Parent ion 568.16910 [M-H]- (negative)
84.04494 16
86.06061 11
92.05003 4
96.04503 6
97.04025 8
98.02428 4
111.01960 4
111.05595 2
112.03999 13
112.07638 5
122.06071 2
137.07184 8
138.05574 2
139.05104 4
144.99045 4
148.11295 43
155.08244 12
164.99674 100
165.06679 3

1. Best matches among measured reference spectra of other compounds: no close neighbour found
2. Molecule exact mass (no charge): 569.1785
3. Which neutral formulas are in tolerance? C29H32ClN3O5S (+2.2 ppm), C43H23NO (-2.8 ppm), C26H27F4N3O7 (-3.8 ppm); 294 CHNOPSFCl formulas within 5 ppm
4. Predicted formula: C26H27F4N3O7
5. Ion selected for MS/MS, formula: C26H26F4N3O7-
6. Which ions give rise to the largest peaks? 164.99674 C6HF4O-; 155.08244 C7H11N2O2-; 148.11295 C10H14N-; 137.07184 C7H9N2O-; 112.03999 C5H6NO2-; 97.04025 C4H5N2O-; 86.06061 C4H8NO-; 84.04494 C4H6NO-
7. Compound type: Organic acids and derivatives > Peptidomimetics > Hybrid peptides
8. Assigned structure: CC(NC(=O)C(=O)Nc1ccccc1C(C)(C)C)C(=O)NC(CC(=O)O)C(=O)COc1c(F)c(F)cc(F)c1F
9. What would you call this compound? Emricasan
10. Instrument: Orbitrap ID-X
11. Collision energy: NCE 60%
